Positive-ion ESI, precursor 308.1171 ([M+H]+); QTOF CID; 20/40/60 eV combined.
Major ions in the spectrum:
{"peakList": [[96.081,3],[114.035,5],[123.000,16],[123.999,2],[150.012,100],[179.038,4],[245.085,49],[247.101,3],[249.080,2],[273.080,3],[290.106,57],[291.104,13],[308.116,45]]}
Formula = C15H18ClN3O2
Smiles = N#Cc1ccc(CN2CCCC(O)(CC(N)=O)C2)c(Cl)c1
Name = 2-{1-[(2-chloro-4-cyanophenyl)methyl]-3-hydroxypiperidin-3-yl}acetamide
